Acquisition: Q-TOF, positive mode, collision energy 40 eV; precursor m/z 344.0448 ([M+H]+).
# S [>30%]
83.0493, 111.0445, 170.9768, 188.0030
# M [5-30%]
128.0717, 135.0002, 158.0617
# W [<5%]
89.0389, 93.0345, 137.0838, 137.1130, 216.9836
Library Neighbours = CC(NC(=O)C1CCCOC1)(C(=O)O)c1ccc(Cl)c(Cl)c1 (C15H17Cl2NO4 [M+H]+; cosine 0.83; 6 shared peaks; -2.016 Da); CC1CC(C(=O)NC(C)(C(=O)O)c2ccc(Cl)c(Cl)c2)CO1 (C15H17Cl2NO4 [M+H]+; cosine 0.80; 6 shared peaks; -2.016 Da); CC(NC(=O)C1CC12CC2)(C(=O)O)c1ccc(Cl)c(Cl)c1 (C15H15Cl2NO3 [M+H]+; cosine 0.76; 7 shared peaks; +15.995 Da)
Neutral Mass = 343.0378
Formula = C15H15Cl2NO4
Fragments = 188.0030 C8H8Cl2N+, 170.9768 C8H5Cl2+, 137.0838 C8H11NO+, 135.0002 C8H4Cl+, 128.0717 C6H10NO2+, 111.0445 C6H7O2+, 93.0345 C6H5O+, 83.0493 C5H7O+
Smiles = CC(NC(=O)C1C2COCC21)(C(=O)O)c1ccc(Cl)c(Cl)c1
